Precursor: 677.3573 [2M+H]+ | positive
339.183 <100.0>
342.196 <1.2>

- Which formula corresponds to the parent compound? C19H22N4O2
- MS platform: Bruker timsTOF Pro 2
- CE: 20 eV
- CCS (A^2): 246.2
